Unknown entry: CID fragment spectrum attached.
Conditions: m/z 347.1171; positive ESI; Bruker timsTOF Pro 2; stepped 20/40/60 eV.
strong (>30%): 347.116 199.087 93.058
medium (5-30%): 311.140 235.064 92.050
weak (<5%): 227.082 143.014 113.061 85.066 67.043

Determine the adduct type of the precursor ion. [M+H]+
neutral_monoisotopic_mass: 346.1084
m/z 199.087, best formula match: C12H11N2O+
Molecular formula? C18H19ClN2O3
Hydrogen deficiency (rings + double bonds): 10
Structural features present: amide; benzene ring; pyridine; aryl chloride
Substance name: N-{3-chloro-4-[(pyridin-3-yl)methoxy]phenyl}oxane-3-carboxamide
Give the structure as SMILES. O=C(Nc1ccc(OCc2cccnc2)c(Cl)c1)C1CCCOC1
